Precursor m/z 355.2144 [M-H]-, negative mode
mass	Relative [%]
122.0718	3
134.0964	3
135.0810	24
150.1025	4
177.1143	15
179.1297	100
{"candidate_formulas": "C13H28N10S (-0.7 ppm), C20H28N4O2 (+1.3 ppm), C13H25FN10O (+5.6 ppm), C13H33FN6S2 (+6.9 ppm), C12H29FN6O5 (+9.3 ppm); 34 CHNOPSFCl formulas within 10 ppm", "formula": "C20H28N4O2", "fragments": "179.1297 C9H15N4-, 177.1143 C9H13N4-, 150.1025 C8H12N3-, 135.0810 C9H11O-, 134.0964 C9H12N-", "smiles": "c1(C(C)C)ccc(OCC(=O)N2CCC(c3n[nH]c(CC)n3)CC2)cc1", "name": "1-[4-(5-ethyl-1H-1,2,4-triazol-3-yl)piperidin-1-yl]-2-[4-(propan-2-yl)phenoxy]ethan-1-one", "instrument": "Bruker timsTOF Pro 2", "collision_energy": "40 eV", "ccs": "200.5"}
